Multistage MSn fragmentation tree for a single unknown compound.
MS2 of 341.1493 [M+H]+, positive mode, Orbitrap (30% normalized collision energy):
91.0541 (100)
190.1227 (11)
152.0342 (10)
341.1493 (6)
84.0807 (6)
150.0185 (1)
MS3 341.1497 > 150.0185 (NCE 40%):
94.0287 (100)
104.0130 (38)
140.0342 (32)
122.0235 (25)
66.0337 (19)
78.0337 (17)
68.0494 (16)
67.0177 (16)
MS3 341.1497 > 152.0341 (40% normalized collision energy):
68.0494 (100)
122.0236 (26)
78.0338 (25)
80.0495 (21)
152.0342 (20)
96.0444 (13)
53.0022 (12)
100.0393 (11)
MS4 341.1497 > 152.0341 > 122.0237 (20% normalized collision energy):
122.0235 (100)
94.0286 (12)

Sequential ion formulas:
C19H21N2O4+ -(C12H17NO)-> C7H4NO3+
C19H21N2O4+ -(C12H15NO)-> C7H6NO3+ -(CH2O)-> C6H4NO2+
FORMULA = C19H20N2O4
SMILES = O=C(O)c1cncc(C(=O)N2CCC(COCc3ccccc3)C2)c1
